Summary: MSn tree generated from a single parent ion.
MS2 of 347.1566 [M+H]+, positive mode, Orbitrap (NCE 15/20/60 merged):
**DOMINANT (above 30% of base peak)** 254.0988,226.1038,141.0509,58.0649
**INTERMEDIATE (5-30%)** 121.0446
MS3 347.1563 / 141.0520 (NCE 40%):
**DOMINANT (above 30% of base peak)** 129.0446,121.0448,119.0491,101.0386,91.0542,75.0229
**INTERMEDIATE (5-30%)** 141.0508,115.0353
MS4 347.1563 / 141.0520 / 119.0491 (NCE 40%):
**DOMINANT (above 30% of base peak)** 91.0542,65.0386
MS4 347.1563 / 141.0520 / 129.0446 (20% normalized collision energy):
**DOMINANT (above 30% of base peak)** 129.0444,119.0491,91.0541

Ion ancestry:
C19H21F2N2O2+, minus C11H14N2O2 gives C8H7F2+
Formula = C19H20F2N2O2
Smiles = CC(C(=O)NC(C)(C)C(=O)Nc1ccccc1)c1c(F)cccc1F
